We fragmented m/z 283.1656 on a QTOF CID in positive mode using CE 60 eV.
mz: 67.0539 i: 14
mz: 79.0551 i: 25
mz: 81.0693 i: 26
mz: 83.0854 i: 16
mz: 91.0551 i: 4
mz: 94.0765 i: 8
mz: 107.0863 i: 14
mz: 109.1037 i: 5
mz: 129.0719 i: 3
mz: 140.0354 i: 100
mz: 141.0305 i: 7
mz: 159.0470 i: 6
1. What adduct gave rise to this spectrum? [M+H]+
2. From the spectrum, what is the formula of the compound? C14H22N2O4
3. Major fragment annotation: 140.0354 C6H6NO3+, 107.0863 C8H11+, 83.0854 C6H11+, 79.0551 C6H7+, 67.0539 C5H7+
4. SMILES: COCc1cc(C(=O)NCC(O)C2CCCCC2)no1
